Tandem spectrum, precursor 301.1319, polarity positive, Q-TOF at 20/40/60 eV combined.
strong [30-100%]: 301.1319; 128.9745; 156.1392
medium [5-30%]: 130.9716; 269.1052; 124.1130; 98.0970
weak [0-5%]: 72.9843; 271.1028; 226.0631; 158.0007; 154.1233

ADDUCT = [M+H]+
NEUTRAL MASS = 300.1241
PRECURSOR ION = C14H22ClN2O3+
FRAGMENTS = 269.1052 C13H18ClN2O2+, 156.1392 C9H18NO+, 128.9745 C5H2ClO2+
NEUTRAL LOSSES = CH4O (methanol) to 269.1052
FORMULA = C14H21ClN2O3
RDBE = 5
GROUPS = amide; methoxy; tertiary amine; piperidine; furan; aryl chloride
SMILES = COCCN1CCC(CNC(=O)c2ccc(Cl)o2)CC1
